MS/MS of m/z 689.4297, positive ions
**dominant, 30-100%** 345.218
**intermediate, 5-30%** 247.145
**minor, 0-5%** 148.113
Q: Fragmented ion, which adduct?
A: [2M+H]+
Q: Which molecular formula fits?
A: C20H28N2O3
Q: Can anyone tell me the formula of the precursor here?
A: C40H57N4O6+
Q: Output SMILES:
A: Cc1cc(C)c(N2CC(C(=O)NC3(C)CCOCC3)CC2=O)c(C)c1
Q: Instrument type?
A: Bruker timsTOF Pro 2
Q: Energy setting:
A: 40 eV
Q: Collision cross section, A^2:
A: 273.2
